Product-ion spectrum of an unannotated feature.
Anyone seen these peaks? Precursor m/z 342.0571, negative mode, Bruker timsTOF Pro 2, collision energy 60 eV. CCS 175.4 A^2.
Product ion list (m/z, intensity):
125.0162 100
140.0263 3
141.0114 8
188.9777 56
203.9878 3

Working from [M-H]-: M = 342.0571 + 1.0073 = 343.0644 Da.
100 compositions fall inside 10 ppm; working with C15H18ClNO4S (-0.4 ppm; RDBE 7).
Assign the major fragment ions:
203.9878 C7H7ClNO2S-, loss of C8H10O2
188.9777 C7H6ClO2S-, loss of C8H11NO2
125.0162 C7H6Cl-, loss of C8H11NO4S
Structural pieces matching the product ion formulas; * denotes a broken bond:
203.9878 *N(*)S(=O)(=O)c1ccc(Cl)c(C)c1
188.9777 *S(=O)(=O)c1ccc(Cl)c(C)c1
125.0162 *c1ccc(Cl)c(C)c1
Answer: C15H18ClNO4S, OC(=O)C1CN(S(=O)(=O)c2ccc(Cl)c(C)c2)CC1C1CC1
Stereoisomers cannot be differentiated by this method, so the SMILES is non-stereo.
